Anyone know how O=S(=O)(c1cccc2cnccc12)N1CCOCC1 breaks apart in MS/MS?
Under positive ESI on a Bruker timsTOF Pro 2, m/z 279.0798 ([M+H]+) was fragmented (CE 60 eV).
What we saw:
INTENSE at m/z 129.058 [C9H7N+].
MODERATE at m/z 102.047,128.050 [C9H6N+],146.061,118.065,117.058.
FAINT at m/z 103.042,77.039 [C6H5+].
Collision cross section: 163.5
